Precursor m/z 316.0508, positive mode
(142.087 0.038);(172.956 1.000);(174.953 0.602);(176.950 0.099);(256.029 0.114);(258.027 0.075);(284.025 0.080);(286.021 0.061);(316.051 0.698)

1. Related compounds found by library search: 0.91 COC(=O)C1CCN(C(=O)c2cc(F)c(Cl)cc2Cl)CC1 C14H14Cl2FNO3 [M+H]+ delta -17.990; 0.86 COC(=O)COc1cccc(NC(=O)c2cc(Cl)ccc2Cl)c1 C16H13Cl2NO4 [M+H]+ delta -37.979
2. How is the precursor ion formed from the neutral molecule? [M+H]+
3. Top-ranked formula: C14H15Cl2NO3
4. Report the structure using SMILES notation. COC(=O)C1CCN(C(=O)c2ccc(Cl)c(Cl)c2)CC1
5. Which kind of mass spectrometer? Bruker timsTOF Pro 2
6. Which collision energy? 20 eV
7. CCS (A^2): 170.9
